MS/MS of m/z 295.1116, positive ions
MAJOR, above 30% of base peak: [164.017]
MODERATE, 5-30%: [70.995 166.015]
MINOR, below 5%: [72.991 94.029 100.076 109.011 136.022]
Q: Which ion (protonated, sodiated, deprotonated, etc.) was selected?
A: [M+H]+
Q: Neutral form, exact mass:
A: 294.1038
Q: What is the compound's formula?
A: C14H18N2O3S
Q: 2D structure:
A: OCCC1COCCN1Cc1csc(-c2ccco2)n1
Q: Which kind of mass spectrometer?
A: Bruker timsTOF Pro 2
Q: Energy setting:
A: 40 eV
Q: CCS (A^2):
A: 163.7
